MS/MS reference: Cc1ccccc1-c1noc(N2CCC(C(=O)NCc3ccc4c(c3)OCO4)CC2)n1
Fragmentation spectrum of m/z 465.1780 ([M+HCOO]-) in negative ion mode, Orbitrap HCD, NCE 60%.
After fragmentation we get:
**above 30% of base peak** 44.998, 174.066
**5-30%** 131.061
**below 5%** 41.998
